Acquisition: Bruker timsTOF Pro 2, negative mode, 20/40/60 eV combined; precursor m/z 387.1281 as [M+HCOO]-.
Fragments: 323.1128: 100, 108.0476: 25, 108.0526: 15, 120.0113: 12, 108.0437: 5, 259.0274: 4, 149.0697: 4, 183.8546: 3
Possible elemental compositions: C15H17F3N4O2 (-1.4 ppm), C12H18N6O6 (+3.3 ppm), C10H15FN10O3 (-4.0 ppm); 70 CHNOPSFCl formulas within 10 ppm
What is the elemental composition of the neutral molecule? C15H17F3N4O2
Annotated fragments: 323.1128 C15H14F3N4O-; 108.0437 C6H6NO-
Identify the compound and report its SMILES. Cc1noc(CC2(O)CCCN(c3cccc(C(F)(F)F)n3)C2)n1
